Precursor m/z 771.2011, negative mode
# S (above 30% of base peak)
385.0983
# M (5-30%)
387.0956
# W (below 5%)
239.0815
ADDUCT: [2M-H]-
FORMULA: C18H18N4O4S
SMILES: c1ccc(Oc2ccc(NC(=O)CNS(=O)(=O)c3cn(C)cn3)cc2)cc1
INSTRUMENT: Bruker timsTOF Pro 2
COLLISION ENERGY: 20/40/60 eV combined
CCS: 268.9
